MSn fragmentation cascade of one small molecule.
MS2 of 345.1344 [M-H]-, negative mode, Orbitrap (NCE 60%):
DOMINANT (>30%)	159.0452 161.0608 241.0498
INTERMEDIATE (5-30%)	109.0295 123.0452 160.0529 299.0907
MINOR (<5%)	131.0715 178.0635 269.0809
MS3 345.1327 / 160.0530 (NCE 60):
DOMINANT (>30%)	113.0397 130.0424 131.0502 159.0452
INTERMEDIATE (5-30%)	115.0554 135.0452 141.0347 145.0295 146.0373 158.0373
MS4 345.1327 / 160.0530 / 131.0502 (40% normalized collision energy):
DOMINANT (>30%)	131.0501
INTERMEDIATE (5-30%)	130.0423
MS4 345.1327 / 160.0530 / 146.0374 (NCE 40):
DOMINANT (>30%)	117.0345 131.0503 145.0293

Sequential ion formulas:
C19H21O6-, minus C9H13O4 gives C10H8O2-, minus CHO gives C9H7O-
C19H21O6-, minus C9H13O4 gives C10H8O2-, minus CH2 gives C9H6O2-
Deduce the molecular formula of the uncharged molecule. C19H22O6
Proper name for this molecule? Taxiresinol
Structure, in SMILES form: COc1cc(CC2COC(c3ccc(O)c(O)c3)C2CO)ccc1O
